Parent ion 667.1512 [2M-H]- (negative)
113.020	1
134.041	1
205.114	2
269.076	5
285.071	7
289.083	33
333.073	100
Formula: C13H16F2N2O4S
Rdbe: 6
Smiles: CC(C(=O)O)N1CCN(S(=O)(=O)c2c(F)cccc2F)CC1
Instrument: Bruker timsTOF Pro 2
Collision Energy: 40 eV
Ccs: 227.7
